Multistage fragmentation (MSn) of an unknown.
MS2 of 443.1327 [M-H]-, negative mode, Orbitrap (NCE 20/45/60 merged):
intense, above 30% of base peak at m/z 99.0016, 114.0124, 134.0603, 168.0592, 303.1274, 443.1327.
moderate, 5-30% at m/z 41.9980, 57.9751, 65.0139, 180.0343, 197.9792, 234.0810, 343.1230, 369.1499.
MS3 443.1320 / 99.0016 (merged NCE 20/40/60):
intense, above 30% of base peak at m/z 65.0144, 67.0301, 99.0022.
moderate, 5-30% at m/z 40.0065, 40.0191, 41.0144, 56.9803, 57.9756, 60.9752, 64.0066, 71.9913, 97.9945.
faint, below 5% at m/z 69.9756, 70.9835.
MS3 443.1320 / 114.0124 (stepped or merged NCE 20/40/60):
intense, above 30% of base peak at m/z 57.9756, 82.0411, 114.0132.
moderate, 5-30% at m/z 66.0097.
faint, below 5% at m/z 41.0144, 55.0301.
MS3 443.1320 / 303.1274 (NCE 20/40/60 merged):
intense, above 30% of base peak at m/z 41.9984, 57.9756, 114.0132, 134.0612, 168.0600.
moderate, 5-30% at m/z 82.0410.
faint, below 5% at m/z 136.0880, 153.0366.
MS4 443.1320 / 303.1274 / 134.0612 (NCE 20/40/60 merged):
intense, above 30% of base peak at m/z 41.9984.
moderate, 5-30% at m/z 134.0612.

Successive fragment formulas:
C20H23N6O2S2-, minus C17H20N4O2S gives C3H3N2S-
C20H23N6O2S2-, minus C17H19N3O2S gives C3H4N3S-
C20H23N6O2S2-, minus C5H4N2OS gives C15H19N4OS-, minus C7H11N3S gives C8H8NO-
Elemental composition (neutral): C20H24N6O2S2. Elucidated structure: Cc1cccc(C(=O)NC(c2nnc(SCC(=O)Nc3nccs3)n2C)C(C)C)c1.
